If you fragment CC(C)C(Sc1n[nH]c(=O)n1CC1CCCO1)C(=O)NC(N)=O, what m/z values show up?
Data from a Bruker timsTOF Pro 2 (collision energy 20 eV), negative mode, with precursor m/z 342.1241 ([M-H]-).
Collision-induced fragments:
Ion m/z,Height,annotation
199.0422,1.000,
299.1186,0.967,C12H19N4O3S-
282.0900,0.159,C12H16N3O3S-
254.0963,0.044,C11H16N3O2S-
Collision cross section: 184.6
